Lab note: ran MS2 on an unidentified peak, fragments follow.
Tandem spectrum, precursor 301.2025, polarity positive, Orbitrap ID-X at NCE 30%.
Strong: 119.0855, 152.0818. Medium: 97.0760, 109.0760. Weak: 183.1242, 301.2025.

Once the [M+H]+ adduct is accounted for, M = 301.2025 - 1.0073 = 300.1952 Da.
Of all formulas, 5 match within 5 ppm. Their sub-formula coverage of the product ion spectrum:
C17H24N4O +0.7 ppm, 100%
C17H32S2 +2.3 ppm, 0%
C14H25FN4O2 -3.1 ppm, 100%
C15H29N2O2P -4.8 ppm, 49%
Coverage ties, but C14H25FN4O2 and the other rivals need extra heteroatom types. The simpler C17H24N4O is right (+0.7 ppm; RDBE 8).
Interpretation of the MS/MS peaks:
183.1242 C8H15N4O+, loss of C9H10
152.0818 C7H10N3O+, loss of C10H15N
119.0855 C9H11+, loss of C8H14N4O
109.0760 C6H9N2+, loss of C11H16N2O
97.0760 C5H9N2+, loss of C12H16N2O
Substructures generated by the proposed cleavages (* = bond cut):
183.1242 *N(C)C(=O)NCc1cc(C)nn1C
152.0818 *C(=O)NCc1cc(C)nn1C
119.0855 *C(C)c1ccc(C)cc1
109.0760 *Cc1cc(C)nn1C
Candidate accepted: Cc1ccc(C(C)N(C)C(=O)NCc2cc(C)nn2C)cc1, C17H24N4O.
